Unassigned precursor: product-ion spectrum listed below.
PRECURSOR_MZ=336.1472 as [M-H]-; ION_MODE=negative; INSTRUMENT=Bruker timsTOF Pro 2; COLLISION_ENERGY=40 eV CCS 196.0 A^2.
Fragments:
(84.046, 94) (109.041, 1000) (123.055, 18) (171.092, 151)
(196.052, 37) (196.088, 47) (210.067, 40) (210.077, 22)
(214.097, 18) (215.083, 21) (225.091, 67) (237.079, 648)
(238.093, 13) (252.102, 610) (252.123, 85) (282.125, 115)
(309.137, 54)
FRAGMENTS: 252.123 C14H14N5-, 171.092 C11H11N2-, 109.041 C5H5N2O-
FORMULA: C18H19N5O2
SMILES: Cc1cc(C)n(-c2ccc(C(=O)NCc3nnc(C4CC4)o3)cc2)n1
NAME: N-[(5-cyclopropyl-1,3,4-oxadiazol-2-yl)methyl]-4-(3,5-dimethyl-1H-pyrazol-1-yl)benzamide
